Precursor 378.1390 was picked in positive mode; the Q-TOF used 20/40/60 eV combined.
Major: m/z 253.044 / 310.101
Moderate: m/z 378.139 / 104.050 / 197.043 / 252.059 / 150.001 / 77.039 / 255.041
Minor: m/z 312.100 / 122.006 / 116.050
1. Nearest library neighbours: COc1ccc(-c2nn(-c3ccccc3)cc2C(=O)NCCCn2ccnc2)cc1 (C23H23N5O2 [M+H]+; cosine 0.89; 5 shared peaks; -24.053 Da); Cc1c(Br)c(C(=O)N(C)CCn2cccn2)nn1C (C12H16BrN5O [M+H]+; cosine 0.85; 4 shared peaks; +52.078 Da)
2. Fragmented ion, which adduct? [M+H]+
3. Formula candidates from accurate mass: C17H20FN5O2S (-1.2 ppm), C14H18F3N5O4 (+1.7 ppm), C20H19N5OS (+1.8 ppm), C9H19ClF3N9O2 (+4.0 ppm); 100 CHNOPSFCl formulas within 10 ppm
4. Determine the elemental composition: C20H19N5OS
5. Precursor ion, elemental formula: C20H20N5OS+
6. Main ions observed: 310.101 C17H16N3OS+; 253.044 C14H9N2OS+; 252.059 C14H10N3S+
7. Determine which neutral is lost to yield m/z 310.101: C3H4N2
8. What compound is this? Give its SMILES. O=C(NCCCn1ccnc1)c1cn(-c2ccccc2)nc1-c1cccs1
